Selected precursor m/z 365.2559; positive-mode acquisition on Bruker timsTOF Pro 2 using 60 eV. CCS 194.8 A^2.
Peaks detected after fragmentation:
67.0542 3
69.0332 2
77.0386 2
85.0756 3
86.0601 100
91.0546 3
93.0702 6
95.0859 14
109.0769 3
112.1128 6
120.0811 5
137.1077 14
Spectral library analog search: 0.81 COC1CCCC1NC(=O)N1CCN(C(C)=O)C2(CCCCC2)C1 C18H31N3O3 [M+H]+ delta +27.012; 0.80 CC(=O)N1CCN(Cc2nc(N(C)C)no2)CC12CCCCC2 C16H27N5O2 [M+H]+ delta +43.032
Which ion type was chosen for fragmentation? [M+H]+
Formula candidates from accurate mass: C16H33FN4O4 (+0.1 ppm), C12H32N10OS (+1.4 ppm), C19H32N4O3 (+3.2 ppm), C19H40O2S2 (+4.5 ppm); 19 CHNOPSFCl formulas within 10 ppm
Candidate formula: C19H32N4O3
Determine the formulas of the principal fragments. 137.1077 C8H13N2+, 120.0811 C8H10N+, 112.1128 C7H14N+, 109.0769 C6H9N2+, 95.0859 C7H11+, 93.0702 C7H9+, 86.0601 C4H8NO+, 85.0756 C4H9N2+
Compound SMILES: Cc1nc(C2(NC(=O)CCCNC(=O)C(C)(C)C)CCCCCC2)no1
